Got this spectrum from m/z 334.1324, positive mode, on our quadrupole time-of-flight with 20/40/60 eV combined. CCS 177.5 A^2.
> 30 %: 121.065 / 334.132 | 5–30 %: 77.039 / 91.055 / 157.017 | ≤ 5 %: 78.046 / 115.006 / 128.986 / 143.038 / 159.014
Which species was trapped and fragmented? [M+H]+. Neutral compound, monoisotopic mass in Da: 333.1244. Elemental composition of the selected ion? C17H21ClN3O2+. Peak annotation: 157.017 C6H6ClN2O+; 128.986 C4H2ClN2O+; 121.065 C8H9O+; 91.055 C7H7+; 78.046 C6H6+; 77.039 C6H5+. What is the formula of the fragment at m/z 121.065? C8H9O+. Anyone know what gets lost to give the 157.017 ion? C11H15NO. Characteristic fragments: 121.065 = methoxybenzyl, 91.055 = benzyl/tropylium, 77.039 = phenyl. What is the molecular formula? C17H20ClN3O2. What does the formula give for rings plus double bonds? 9. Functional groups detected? amide, methoxy, benzene ring, pyrazole, aryl chloride. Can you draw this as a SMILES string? CCn1ncc(Cl)c1C(=O)N(Cc1ccc(OC)cc1)C1CC1.
